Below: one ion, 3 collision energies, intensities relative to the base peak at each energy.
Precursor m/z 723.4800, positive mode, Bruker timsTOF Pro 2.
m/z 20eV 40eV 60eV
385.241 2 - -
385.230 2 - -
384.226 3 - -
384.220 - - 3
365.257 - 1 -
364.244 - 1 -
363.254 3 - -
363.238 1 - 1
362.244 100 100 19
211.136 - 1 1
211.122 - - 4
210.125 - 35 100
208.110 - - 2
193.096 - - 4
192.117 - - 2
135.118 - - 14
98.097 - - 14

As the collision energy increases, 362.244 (C20H32N3O3+) gives way to 210.125 (C10H16N3O2+) as the dominant ion.
Name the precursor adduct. [2M+H]+. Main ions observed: 362.244 C20H32N3O3+; 210.125 C10H16N3O2+; 135.118 C10H15+; 98.097 C6H12N+. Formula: C20H31N3O3. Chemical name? N-[1-(4-cyclohexylbutanoyl)-2-methylpiperidin-3-yl]-1,2-oxazole-3-carboxamide. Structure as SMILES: CC1C(NC(=O)c2ccon2)CCCN1C(=O)CCCC1CCCCC1.
